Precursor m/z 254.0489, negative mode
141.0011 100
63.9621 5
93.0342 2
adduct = [M-H]-
candidate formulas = C9H15F2NOS2 (-0.5 ppm), C14H10ClN3 (-0.6 ppm), C11H13NO4S (-1.4 ppm), C8H11F2NO6 (+2.9 ppm), C10H11FN3O2P (-4.4 ppm); 9 CHNOPSFCl formulas within 5 ppm
formula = C11H13NO4S
precursor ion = C11H12NO4S-
fragments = 141.0011 C6H5O2S-; 63.9621 O2S-
smiles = O=C(O)C1CCCN1S(=O)(=O)c1ccccc1
instrument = Orbitrap ID-X
collision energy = 30% (normalized)
